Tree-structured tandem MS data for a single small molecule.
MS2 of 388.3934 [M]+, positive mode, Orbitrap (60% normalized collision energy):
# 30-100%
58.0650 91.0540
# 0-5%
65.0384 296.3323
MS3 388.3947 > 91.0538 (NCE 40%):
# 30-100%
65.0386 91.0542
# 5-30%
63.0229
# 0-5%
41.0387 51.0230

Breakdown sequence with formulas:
C27H50N+ -(C20H43N)-> C7H7+
{"formula": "C27H50N+", "class": "Phenylmethylamines", "name": "N-Benzyldimethylstearyl ammonium", "smiles": "c1cccc(C[N+](C)(C)CCCCCCCCCCCCCCCCCC)c1"}
